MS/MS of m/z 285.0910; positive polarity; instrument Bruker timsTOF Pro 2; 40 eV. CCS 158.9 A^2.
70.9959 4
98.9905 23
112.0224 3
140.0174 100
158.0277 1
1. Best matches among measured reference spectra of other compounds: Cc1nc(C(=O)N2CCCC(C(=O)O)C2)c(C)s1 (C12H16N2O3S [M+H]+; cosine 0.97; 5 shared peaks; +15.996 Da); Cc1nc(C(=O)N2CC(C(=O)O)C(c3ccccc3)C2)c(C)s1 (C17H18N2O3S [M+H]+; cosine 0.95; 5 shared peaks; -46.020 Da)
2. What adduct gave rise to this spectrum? [M+H]+
3. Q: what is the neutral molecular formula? C12H16N2O4S
4. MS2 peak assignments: 140.0174 C6H6NOS+, 112.0224 C5H6NS+
5. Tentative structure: c1(C)nc(C(=O)N2CCOC(CC(=O)O)C2)c(C)s1
